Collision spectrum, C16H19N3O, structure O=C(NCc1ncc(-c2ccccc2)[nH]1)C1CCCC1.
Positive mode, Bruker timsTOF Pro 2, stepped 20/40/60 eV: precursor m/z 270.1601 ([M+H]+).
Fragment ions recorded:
{77.0393 [2] = C6H5+ | 103.0548 [21] | 104.0518 [6] | 114.0918 [2] = C6H12NO+ | 117.0584 [3] | 130.0658 [5] | 145.0765 [3] = C9H9N2+ | 157.0769 [100] = C10H9N2+ | 174.1032 [17] = C10H12N3+ | 270.1607 [31] = C16H20N3O+}
Ion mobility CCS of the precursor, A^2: 170.0
